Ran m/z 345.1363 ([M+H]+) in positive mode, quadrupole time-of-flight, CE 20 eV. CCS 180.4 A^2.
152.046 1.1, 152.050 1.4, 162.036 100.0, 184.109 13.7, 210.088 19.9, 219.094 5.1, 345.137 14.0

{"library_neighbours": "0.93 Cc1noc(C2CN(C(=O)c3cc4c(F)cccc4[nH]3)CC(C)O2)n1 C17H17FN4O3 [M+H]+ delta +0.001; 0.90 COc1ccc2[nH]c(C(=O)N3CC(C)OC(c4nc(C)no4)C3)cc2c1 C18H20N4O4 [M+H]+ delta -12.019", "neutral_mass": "344.1285", "candidate_formulas": "C17H17FN4O3 (+1.6 ppm), C11H19F3N4O5 (-5.0 ppm), C13H26Cl2N2O4 (+6.0 ppm), C11H26Cl2N6S (-7.7 ppm), C11H22ClFN4O5 (+8.0 ppm); 72 CHNOPSFCl formulas within 10 ppm", "formula": "C17H17FN4O3", "precursor_ion": "C17H18FN4O3+", "rdbe": "11", "groups": "amide; benzene ring; indole; morpholine; aryl fluoride", "smiles": "O1C(C)CN(C(=O)c2cc3cc(F)ccc3[nH]2)CC1c1nc(C)no1"}
